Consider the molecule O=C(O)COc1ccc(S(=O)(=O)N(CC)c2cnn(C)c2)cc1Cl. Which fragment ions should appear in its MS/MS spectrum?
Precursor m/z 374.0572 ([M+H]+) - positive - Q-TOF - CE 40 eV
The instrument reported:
# TALL, >30%
110.072 [C5H8N3+]
# MEDIUM, 5-30%
83.061 [C4H7N2+]; 124.088 [C6H10N3+]
# SHORT, <5%
96.056 [C4H6N3+]
